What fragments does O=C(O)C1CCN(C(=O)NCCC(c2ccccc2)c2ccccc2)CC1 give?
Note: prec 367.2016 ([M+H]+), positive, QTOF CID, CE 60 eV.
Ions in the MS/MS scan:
minor, below 5%:
65.039	68.049	84.045	93.058	128.071
moderate, 5-30%:
67.055	77.039	82.065	110.061	115.055	117.070	130.086	152.062	165.070	167.086	178.079
major, above 30% of base peak:
84.081	91.055	94.065	112.076
CCS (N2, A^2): 192.6
